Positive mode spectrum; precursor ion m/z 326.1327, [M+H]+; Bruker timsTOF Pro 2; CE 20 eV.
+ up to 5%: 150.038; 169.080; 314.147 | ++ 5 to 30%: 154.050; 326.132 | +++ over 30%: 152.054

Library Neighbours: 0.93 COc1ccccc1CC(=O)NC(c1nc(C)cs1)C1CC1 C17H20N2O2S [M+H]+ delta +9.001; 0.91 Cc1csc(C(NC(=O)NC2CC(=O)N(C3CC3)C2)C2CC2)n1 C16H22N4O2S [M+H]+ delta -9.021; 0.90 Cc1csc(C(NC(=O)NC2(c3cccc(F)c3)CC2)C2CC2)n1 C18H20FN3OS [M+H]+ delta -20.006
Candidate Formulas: C14H22ClF2NO3 (-0.6 ppm), C18H19N3OS (+1.7 ppm), C10H15F4N7O (-6.1 ppm); 46 CHNOPSFCl formulas within 10 ppm
Formula: C18H19N3OS
Precursor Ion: C18H20N3OS+
Fragments: 152.054 C8H10NS+, 150.038 C8H8NS+
Smiles: C(#N)c1ccc(CCC(=O)NC(c2ncc(C)s2)C2CC2)cc1
